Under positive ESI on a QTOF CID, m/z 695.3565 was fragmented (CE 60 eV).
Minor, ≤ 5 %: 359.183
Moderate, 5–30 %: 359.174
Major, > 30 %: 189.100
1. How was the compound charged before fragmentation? [2M+Na]+
2. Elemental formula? C21H24N2O2
3. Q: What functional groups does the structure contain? amide, methoxy, benzene ring, pyridine
4. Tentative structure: COCCN(Cc1ccccn1)C(=O)C1CC12CCc1ccccc12
